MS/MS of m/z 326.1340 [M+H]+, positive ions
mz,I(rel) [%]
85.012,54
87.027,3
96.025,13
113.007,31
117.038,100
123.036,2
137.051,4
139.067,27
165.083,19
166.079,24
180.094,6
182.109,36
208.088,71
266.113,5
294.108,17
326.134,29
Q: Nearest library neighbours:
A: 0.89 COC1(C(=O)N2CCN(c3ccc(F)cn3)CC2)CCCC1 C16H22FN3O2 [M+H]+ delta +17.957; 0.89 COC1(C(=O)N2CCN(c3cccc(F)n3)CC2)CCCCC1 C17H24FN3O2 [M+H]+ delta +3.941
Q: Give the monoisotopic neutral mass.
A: 325.1260
Q: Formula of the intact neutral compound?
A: C15H20FN3O2S
Q: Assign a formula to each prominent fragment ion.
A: 208.088 C10H11FN3O+, 182.109 C9H13FN3+, 166.079 C8H9FN3+, 139.067 C7H8FN2+, 117.038 C5H9OS+
Q: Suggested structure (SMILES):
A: COC1(C(=O)N2CCN(c3cccc(F)n3)CC2)CCSC1
Q: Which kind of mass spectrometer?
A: Bruker timsTOF Pro 2
Q: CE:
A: 20/40/60 eV combined
Q: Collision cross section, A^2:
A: 172.1
